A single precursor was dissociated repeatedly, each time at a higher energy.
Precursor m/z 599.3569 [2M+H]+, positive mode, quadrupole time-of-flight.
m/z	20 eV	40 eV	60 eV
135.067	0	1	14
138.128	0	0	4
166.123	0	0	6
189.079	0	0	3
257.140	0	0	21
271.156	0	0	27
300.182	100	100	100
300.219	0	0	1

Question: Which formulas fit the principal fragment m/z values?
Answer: 300.182 C16H22N5O+, 271.156 C15H19N4O+, 257.140 C14H17N4O+, 135.067 C6H7N4+
Question: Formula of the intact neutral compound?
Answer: C16H21N5O
Question: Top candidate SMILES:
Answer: Cc1ccnc(-c2noc(C3CNCC34CCCCC4)n2)n1
